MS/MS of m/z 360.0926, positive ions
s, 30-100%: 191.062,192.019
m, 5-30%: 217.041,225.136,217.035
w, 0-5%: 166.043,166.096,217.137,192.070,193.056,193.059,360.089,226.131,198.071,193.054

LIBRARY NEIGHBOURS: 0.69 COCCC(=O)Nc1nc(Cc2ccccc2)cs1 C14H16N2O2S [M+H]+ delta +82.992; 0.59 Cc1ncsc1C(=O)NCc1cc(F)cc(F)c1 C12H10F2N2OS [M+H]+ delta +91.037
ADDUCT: [M+Na]+
FORMULA: C14H19N5OS2
FRAGMENTS: 217.041 C9H10N2NaOS+, 191.062 C8H12N2NaS+, 166.043 C7H8N3S+
SMILES: CCCc1nnc(NC(=O)NC(c2ncc(C)s2)C2CC2)s1
INSTRUMENT: Bruker timsTOF Pro 2
COLLISION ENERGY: 20 eV
CCS: 191.8
